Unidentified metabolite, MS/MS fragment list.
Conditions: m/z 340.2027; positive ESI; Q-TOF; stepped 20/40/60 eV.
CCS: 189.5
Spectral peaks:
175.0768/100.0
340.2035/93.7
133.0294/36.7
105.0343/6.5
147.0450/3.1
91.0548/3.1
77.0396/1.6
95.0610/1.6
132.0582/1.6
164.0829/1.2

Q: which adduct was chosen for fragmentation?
[M+H]+
What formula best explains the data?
C20H25N3O2
Name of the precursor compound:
1-(3,3-dimethyl-2,3-dihydro-1-benzofuran-7-carbonyl)-4-(3-methyl-1H-pyrazol-4-yl)piperidine
Candidate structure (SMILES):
Cc1n[nH]cc1C1CCN(C(=O)c2cccc3c2OCC3(C)C)CC1
